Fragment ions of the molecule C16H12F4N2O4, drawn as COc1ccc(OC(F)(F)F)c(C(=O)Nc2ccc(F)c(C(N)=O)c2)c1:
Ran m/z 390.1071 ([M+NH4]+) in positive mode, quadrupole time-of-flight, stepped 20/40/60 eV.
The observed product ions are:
373.082 100
356.056 50
353.075 20
333.069 8
242.062 8
227.039 16
219.027 25
153.036 15
151.040 57
125.040 9
95.050 9
95.030 11
